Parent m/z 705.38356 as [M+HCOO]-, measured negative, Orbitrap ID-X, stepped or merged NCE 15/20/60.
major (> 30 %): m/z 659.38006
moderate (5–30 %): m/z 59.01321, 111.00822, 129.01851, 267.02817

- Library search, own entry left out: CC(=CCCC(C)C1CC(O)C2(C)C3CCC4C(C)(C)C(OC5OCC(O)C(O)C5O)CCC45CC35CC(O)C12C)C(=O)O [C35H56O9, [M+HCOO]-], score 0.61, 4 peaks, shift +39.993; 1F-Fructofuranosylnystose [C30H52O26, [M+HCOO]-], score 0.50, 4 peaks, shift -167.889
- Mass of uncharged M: 660.3873
- What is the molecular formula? C37H56O10
- Determine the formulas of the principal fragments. 659.38006 C37H55O10-; 129.01851 C5H5O4-; 111.00822 C5H3O3-; 59.01321 C2H3O2-
- Output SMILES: COC(=O)C1OC(OC2CCC3(C)C(CCC4(C)C3CC=C3C5CC(C)(C)CCC5(C(=O)O)CCC34C)C2(C)C=O)C(O)C(O)C1O
- Name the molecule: gypsogenin-3-O-glucuronide
- Which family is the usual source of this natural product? Caryophyllaceae
